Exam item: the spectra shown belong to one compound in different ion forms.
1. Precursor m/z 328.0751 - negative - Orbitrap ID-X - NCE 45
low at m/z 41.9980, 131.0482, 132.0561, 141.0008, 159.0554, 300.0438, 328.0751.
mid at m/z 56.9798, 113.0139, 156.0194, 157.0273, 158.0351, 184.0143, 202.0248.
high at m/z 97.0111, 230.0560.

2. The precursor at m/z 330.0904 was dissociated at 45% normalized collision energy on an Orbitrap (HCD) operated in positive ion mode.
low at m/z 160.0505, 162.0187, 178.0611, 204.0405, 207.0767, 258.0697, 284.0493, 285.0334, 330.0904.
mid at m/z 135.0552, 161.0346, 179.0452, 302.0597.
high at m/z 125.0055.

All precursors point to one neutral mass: 329.0824 from 328.0751 as [M-H]-, 329.0831 from 330.0904 as [M+H]+.
So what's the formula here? C16H15N3O3S
Determine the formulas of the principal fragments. from the [M-H]- precursor, 230.0560 C11H8N3O3-; 184.0143 C9H2N3O2-; 158.0351 C8H4N3O-; 113.0139 C7HN2-; 97.0111 C5H5S-
What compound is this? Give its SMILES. C(=O)(Nc1ccn2ncc(C(=O)OCC)c2c1)c1cc(C)cs1
